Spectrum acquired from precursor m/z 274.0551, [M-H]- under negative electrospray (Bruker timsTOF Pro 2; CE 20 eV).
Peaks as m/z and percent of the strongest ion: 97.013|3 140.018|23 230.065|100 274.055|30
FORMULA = C14H13NO3S
PRECURSOR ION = C14H12NO3S-
SMILES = Cc1cscc1C(=O)NCc1ccc(C(=O)O)cc1
